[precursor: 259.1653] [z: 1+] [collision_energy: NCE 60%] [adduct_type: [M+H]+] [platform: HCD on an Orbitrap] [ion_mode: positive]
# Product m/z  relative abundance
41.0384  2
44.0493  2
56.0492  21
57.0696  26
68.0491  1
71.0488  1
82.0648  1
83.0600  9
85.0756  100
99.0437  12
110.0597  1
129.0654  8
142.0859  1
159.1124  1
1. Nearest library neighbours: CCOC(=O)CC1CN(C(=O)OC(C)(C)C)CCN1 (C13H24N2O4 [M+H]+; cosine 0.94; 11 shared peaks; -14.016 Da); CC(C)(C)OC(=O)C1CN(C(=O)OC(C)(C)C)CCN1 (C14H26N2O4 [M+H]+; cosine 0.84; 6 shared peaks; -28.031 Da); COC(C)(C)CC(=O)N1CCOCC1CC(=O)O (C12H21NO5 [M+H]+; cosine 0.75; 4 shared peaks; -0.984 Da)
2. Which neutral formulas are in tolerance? C12H22N2O4 (+0.3 ppm), C13H18N6 (-4.9 ppm)
3. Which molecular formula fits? C12H22N2O4
4. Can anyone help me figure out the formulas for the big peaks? 129.0654 C5H9N2O2+, 99.0437 C5H7O2+, 85.0756 C4H9N2+, 83.0600 C4H7N2+, 57.0696 C4H9+, 56.0492 C3H6N+
5. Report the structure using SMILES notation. COC(=O)CC1CN(C(=O)OC(C)(C)C)CCN1
